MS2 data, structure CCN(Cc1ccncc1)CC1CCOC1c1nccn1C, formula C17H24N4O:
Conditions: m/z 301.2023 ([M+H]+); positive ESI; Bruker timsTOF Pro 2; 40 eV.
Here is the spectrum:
149.108 100 C9H13N2+
92.050 66 C6H6N+
165.103 25 C9H13N2O+
107.061 17 C6H7N2+
151.087 12 C8H11N2O+
136.100 12 C8H12N2+
111.056 5 C5H7N2O+
135.092 5 C8H11N2+
153.103 4 C8H13N2O+
120.068 4 C7H8N2+
83.061 3 C4H7N2+
121.076 3 C7H9N2+
106.066 3 C7H8N+
147.093 2 C9H11N2+
80.049 2 C5H6N+
96.068 2 C5H8N2+
